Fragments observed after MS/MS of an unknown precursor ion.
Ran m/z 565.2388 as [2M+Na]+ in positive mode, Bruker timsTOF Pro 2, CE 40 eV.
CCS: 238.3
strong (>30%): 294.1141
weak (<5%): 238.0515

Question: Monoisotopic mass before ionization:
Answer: 271.1242
Question: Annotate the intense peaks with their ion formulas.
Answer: 294.1141 C13H21NNaO3S+; 238.0515 C9H13NNaO3S+
Question: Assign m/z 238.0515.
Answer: C9H13NNaO3S+
Question: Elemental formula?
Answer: C13H21NO3S
Question: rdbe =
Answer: 4
Question: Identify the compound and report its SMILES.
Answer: COc1cc(S(=O)(=O)NC(C)(C)C)c(C)cc1C
